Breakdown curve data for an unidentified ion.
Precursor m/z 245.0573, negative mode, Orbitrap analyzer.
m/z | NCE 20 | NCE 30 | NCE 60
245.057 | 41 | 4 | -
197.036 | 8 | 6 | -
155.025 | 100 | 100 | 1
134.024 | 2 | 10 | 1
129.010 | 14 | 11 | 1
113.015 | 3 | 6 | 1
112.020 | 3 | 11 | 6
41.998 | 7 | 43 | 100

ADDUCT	[M-H]-
FORMULA	C9H11FN2O5
SMILES	Fc1cn(C2CC(O)C(CO)O2)c(=O)[nH]c1=O
NAME	floxuridine
